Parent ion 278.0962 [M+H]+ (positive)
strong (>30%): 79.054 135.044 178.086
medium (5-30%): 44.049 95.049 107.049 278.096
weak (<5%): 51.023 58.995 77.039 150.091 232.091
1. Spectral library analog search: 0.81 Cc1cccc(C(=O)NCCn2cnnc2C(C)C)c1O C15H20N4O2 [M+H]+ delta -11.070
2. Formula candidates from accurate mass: C8H18F2NO5P (-0.5 ppm), C13H15N3O2S (+1.5 ppm), C10H16FN3O3S (-2.6 ppm), C10H13F6NO (-4.4 ppm), C8H16ClN7S (+4.6 ppm); 17 CHNOPSFCl formulas within 5 ppm
3. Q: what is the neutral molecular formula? C13H15N3O2S
4. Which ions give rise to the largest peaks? 178.086 C10H12NO2+, 135.044 C8H7O2+, 107.049 C7H7O+, 79.054 C6H7+, 44.049 C2H6N+
5. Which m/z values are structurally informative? 77.039 = phenyl
6. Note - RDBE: 8
7. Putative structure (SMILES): Cc1nnc(CN(C)C(C(=O)O)c2ccccc2)s1
8. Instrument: Orbitrap ID-X, MSn scans merged into one pseudo-MS2
9. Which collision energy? NCE 15/20/40/60 merged
